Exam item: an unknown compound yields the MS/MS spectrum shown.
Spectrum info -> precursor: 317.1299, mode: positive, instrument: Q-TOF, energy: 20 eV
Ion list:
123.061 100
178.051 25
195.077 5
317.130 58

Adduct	[M+H]+
Precursor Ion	C17H18FN2O3+
Formula	C17H17FN2O3
Rdbe	10
Groups	amide, benzene ring, aryl fluoride
Smiles	Cc1ccc(CNC(=O)c2ccc(OCC(N)=O)cc2)cc1F
